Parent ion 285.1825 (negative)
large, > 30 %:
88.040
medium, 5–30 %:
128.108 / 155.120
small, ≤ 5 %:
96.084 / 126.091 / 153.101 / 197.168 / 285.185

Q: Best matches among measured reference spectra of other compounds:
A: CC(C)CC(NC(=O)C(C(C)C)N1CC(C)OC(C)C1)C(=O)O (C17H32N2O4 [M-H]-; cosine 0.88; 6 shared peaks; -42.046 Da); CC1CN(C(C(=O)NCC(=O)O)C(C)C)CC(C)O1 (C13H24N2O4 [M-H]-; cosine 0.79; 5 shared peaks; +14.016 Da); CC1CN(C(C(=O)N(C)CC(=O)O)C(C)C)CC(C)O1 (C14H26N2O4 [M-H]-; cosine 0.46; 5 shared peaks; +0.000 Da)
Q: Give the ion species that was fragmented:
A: [M-H]-
Q: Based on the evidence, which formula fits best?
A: C14H26N2O4
Q: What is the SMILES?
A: CC1CN(C(C(=O)NC(C)C(=O)O)C(C)C)CC(C)O1
Q: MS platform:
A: Bruker timsTOF Pro 2
Q: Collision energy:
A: 40 eV
Q: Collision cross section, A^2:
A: 177.5
